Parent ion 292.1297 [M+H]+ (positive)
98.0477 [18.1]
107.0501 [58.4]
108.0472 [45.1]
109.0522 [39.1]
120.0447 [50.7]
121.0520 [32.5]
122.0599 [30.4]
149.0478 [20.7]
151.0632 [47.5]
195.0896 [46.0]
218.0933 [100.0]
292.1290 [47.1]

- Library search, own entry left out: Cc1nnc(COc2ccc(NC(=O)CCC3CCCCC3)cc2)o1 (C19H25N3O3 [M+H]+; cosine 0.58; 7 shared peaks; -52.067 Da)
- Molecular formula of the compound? C14H17N3O4
- Which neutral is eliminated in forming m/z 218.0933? C3H6O2
- Annotation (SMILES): CCOCC(=O)Nc1ccc(OCc2nc(C)no2)cc1
- MS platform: Bruker timsTOF Pro 2
- Collision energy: 20/40/60 eV combined
- CCS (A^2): 173.6
